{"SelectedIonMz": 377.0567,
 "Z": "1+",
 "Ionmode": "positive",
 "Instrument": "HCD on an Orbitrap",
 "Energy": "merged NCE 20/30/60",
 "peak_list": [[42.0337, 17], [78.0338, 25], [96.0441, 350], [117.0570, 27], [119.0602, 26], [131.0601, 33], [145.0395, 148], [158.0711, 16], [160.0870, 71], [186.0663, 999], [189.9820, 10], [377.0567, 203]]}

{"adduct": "[M+H]+", "formula": "C17H14Cl2N4O2", "smiles": "COc1c(Cl)cc(NC(=O)c2cnn(-c3ccccn3)c2C)cc1Cl"}
